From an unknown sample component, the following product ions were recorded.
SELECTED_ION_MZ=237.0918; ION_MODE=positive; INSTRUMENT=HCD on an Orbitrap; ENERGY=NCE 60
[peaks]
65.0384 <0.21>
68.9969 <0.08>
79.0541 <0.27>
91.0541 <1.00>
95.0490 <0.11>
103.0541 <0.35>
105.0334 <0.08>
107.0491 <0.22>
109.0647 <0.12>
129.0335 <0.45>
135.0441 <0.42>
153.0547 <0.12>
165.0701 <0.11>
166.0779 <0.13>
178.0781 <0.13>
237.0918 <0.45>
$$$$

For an [M+H]+ ion, the uncharged species has mass 237.0918 - 1.0073 = 236.0845 Da.
Formula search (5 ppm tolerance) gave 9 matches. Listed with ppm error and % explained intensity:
C13H13FO3 -1.5 ppm, 94%
C7H14FN4O2P +2.9 ppm, 95%
C16H12O2 +3.4 ppm, 97%
Result: C16H12O2 (+3.4 ppm, RDBE 11). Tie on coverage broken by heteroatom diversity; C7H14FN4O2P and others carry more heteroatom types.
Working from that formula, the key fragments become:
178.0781 C14H10+, loss of C2H3O2
129.0335 C9H5O+, loss of C7H8O
103.0541 C8H7+, loss of C8H6O2
79.0541 C6H7+, loss of C10H6O2
Structural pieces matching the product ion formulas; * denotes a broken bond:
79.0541 *c1ccccc1
Which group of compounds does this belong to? Flavonoids / Flavones
The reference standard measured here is 6-Methylflavone, C16H12O2, Cc1ccc2oc(-c3ccccc3)cc(=O)c2c1.
